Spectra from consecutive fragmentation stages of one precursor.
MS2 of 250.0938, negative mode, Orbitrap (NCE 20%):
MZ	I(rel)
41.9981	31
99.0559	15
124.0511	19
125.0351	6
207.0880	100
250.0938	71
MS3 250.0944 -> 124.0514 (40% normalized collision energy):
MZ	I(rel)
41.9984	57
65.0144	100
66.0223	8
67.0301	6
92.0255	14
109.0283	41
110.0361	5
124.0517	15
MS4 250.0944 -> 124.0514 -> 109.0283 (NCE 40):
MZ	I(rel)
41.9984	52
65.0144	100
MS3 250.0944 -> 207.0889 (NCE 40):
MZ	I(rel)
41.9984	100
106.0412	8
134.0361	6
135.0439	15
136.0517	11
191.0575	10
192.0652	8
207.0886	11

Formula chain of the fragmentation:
C10H12N5O3- -(C5H6N2O2)-> C5H6N3O- -(CH3)-> C4H3N3O-
C10H12N5O3- -(CHNO)-> C9H11N4O2-
1. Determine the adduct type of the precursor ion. [M-H]-
2. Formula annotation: C10H13N5O3
3. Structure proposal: COc1nccc(NC(=O)N2CCNC(=O)C2)n1
